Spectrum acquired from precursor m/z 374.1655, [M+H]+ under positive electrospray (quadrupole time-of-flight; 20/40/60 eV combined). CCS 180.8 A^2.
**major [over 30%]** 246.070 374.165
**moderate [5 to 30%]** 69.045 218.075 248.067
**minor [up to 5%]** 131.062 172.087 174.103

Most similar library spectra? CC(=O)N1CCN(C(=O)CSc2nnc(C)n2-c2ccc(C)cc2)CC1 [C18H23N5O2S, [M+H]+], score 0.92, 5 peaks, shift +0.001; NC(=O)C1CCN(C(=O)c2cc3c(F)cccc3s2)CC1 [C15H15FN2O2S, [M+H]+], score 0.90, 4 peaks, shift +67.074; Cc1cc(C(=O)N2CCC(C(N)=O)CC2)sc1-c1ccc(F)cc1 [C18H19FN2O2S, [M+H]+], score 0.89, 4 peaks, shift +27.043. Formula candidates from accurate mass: C15H30ClFNO4P (-0.7 ppm), C18H23N5O2S (+2.6 ppm), C11H24FN5O8 (-7.1 ppm); 74 CHNOPSFCl formulas within 10 ppm. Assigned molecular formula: C18H23N5O2S. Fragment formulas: 246.070 C12H12N3OS+, 218.075 C11H12N3S+, 69.045 C3H5N2+. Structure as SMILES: CC(=O)N1CCN(C(=O)CSc2nnc(C)n2-c2ccccc2C)CC1.
